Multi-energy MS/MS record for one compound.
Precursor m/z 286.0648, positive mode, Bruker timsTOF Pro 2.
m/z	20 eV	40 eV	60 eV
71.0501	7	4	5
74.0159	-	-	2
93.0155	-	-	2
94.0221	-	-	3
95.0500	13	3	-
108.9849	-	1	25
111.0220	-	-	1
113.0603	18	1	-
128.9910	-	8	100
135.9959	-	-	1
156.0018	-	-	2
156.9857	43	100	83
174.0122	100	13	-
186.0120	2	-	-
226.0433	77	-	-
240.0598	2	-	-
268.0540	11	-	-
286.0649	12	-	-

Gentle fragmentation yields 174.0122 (C7H6ClFNO+) as the main ion, while stronger fragmentation makes 128.9910 (C6H3ClF+) the main ion.
Name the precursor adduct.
[M+H]+
Which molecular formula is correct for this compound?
C13H13ClFNO3
Predicted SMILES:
O=C(O)CC(NC(=O)c1cc(Cl)ccc1F)C1CC1
